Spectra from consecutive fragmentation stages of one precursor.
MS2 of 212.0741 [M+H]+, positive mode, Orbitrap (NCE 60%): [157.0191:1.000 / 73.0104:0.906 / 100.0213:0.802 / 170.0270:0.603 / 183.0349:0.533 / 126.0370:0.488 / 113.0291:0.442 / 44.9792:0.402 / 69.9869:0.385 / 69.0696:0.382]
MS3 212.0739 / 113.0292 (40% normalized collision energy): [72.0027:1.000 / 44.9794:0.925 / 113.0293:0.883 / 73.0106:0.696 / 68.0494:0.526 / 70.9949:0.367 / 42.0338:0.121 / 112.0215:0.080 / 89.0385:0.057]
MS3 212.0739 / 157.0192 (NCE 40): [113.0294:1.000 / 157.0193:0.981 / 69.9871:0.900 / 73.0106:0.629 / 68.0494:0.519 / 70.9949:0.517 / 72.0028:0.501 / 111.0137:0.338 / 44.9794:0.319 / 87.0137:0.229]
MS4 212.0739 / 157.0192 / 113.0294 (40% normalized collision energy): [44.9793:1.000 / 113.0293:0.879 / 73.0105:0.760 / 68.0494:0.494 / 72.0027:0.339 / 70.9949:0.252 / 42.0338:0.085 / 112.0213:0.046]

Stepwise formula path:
C10H14NO2S+, minus C5H7O2 gives C5H7NS+
C10H14NO2S+, minus C4H7 gives C6H7NO2S+, minus CO2 gives C5H7NS+
{"formula": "C10H13NO2S", "smiles": "Cc1nc(C2CCCC2)sc1C(=O)O", "name": "2-cyclopentyl-4-methyl-1,3-thiazole-5-carboxylic acid"}
